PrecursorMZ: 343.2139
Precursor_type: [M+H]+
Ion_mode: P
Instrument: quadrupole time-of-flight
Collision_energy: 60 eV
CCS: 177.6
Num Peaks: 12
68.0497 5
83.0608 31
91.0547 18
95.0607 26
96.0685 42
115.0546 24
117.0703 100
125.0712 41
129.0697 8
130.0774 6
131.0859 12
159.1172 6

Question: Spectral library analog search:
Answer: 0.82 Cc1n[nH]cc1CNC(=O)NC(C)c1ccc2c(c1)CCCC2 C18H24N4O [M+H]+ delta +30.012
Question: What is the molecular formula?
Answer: C19H26N4O2
Question: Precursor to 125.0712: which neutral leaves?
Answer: C13H18N2O
Question: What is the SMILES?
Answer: Cn1cc(C(CO)NC(=O)NC2CCC(C)(C)c3ccccc32)cn1
